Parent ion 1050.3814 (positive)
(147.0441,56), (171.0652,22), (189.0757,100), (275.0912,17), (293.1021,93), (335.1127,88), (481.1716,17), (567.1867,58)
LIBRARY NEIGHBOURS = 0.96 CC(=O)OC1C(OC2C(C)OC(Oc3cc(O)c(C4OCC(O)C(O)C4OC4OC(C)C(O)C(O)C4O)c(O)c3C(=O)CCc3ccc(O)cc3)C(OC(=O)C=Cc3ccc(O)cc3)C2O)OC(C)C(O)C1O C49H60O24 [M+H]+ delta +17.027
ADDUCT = [M+NH4]+
FORMULA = C49H60O24
FRAGMENTS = 481.1716 C23H29O11+, 189.0757 C8H13O5+, 171.0652 C8H11O4+, 147.0441 C9H7O2+
DIAGNOSTIC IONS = 147.0441 = coumaroyl acylium
SMILES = CC(=O)OC1C(C)OC(OC2C(C)OC(OC3C(C)OC(c4c(O)cc(OC5OC(CO)C(O)C5O)c(C(=O)CCc5ccc(O)cc5)c4O)C(O)C3O)C(O)C2OC(=O)C=Cc2ccc(O)cc2)C(O)C1O
INSTRUMENT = Orbitrap ID-X
COLLISION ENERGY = NCE 15%
